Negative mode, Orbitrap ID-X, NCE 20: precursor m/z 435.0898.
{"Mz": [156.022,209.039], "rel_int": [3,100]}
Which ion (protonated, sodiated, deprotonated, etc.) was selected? [M-H]-
Formulas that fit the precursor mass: C22H18Cl2N6 (+0.2 ppm), C19H21ClN4O4S (-0.3 ppm), C10H23ClFN8O4PS (-0.5 ppm); 153 CHNOPSFCl formulas within 5 ppm
Which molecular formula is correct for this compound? C19H21ClN4O4S
Interpreted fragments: 209.039 C9H9N2O2S-
Functional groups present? methoxy; aniline nitrogen; sulfonamide; urea; benzene ring; aryl chloride
Identify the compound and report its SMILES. COc1ccc(Cl)cc1NC(=O)NCCN1c2ccccc2N(C2CC2)S1(=O)=O
